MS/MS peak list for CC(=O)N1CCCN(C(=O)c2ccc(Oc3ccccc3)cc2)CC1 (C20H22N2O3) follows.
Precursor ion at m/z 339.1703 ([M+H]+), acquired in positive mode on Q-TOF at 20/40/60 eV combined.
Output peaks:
strong (>30%): 197.0612
medium (5-30%): 141.0708 115.0551
weak (<5%): 339.1713
CCS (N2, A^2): 183.9
